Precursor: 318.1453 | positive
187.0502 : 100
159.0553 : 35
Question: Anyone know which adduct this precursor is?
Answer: [M+H]+
Question: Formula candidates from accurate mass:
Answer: C9H25ClN5O3P (-1.0 ppm), C16H19N3O4 (+1.5 ppm), C9H16F5N7 (-2.2 ppm), C13H23ClF3NO2 (+3.4 ppm); 21 CHNOPSFCl formulas within 5 ppm
Question: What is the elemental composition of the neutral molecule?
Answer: C16H19N3O4
Question: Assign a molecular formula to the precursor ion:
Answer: C16H20N3O4+
Question: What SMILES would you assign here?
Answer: c1cccc2c(=O)n(CC(=O)NC(CC(C)C)C(=O)O)ncc12
Question: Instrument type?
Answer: Orbitrap ID-X
Question: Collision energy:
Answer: NCE 20%
